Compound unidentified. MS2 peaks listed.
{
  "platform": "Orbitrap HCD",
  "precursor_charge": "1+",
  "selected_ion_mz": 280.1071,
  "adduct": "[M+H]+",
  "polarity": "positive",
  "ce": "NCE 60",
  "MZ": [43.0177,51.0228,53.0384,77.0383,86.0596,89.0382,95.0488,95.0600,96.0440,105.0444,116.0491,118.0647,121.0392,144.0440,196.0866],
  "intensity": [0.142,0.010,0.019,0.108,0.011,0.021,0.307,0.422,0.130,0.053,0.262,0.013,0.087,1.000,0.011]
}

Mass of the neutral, [M+H]+ basis: 280.1071 - 1.0073 = 279.0998 Da
The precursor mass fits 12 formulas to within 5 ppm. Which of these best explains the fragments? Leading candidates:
C9H10FN9O +2.1 ppm, 100%
C16H13N3O2 -3.4 ppm, 100%
C7H15FN7O2P -3.8 ppm, 100%
Equal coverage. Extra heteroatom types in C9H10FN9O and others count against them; C16H13N3O2 stands (-3.4 ppm, RDBE 12).
Interpreting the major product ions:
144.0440 C9H6NO+, loss of C7H8N2O
121.0392 C6H5N2O+, loss of C10H9NO
116.0491 C8H6N+, loss of C8H8N2O2
95.0600 C5H7N2+, loss of C11H7NO2
77.0383 C6H5+, loss of C10H9N3O2; phenyl
Annotation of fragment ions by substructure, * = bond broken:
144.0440 *c1onc(-c2ccccc2)c1*
121.0392 *C(=O)Nc1ccncc1
95.0600 *Nc1ccncc1
77.0383 *c1ccccc1
Our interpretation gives 5-methyl-3-phenyl-N-(pyridin-4-yl)-1,2-oxazole-4-carboxamide (C16H13N3O2): c1ccccc1-c1noc(C)c1C(=O)Nc1ccncc1
